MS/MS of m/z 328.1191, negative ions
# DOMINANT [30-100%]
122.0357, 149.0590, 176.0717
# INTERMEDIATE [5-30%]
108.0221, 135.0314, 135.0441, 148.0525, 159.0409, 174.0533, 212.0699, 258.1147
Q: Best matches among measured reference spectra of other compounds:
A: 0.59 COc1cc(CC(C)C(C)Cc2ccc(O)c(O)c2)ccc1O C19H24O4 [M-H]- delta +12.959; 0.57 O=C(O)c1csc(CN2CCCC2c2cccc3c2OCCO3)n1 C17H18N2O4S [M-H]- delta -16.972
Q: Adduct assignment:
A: [M-H]-
Q: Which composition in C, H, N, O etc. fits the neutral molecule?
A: C18H19NO5
Q: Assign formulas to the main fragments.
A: 258.1147 C15H16NO3-; 212.0699 C13H10NO2-; 176.0717 C10H10NO2-; 149.0590 C9H9O2-; 148.0525 C9H8O2-; 135.0441 C8H7O2-; 122.0357 C7H6O2-; 108.0221 C6H4O2-
Q: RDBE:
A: 10
Q: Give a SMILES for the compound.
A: O=C(O)c1occc1CN1CCCC1c1cccc2c1OCCO2
Q: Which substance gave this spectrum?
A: 3-{[2-(2,3-dihydro-1,4-benzodioxin-5-yl)pyrrolidin-1-yl]methyl}furan-2-carboxylic acid
Q: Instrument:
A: Bruker timsTOF Pro 2
Q: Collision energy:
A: 60 eV
Q: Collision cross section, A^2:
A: 203.3
